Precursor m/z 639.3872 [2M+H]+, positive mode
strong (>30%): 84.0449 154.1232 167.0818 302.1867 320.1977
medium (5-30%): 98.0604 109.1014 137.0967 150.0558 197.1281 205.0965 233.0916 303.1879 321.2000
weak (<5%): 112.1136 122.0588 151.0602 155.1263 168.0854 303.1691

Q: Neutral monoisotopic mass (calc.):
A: 319.1896
Q: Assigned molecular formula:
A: C17H25N3O3
Q: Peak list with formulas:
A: 320.1977 C17H26N3O3+, 302.1867 C17H24N3O2+, 167.0818 C8H11N2O2+, 154.1232 C9H16NO+, 84.0449 C4H6NO+
Q: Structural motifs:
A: amide; lactam
Q: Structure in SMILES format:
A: CC(C)(C)C1NC(=O)CCC1NC(=O)c1noc2c1CCCC2
Q: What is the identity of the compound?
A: N-[(2S,3R)-2-tert-butyl-6-oxopiperidin-3-yl]-4,5,6,7-tetrahydro-1,2-benzoxazole-3-carboxamide
Q: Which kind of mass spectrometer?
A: Bruker timsTOF Pro 2
Q: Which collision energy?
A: 60 eV
Q: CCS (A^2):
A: 240.4
